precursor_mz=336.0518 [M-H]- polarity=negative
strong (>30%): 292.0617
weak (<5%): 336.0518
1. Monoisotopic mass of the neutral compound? 337.0596
2. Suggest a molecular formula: C13H14F3NO4S
3. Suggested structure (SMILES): O=C(O)CC1CCCN1S(=O)(=O)c1cccc(C(F)(F)F)c1
4. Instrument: Orbitrap ID-X
5. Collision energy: NCE 20
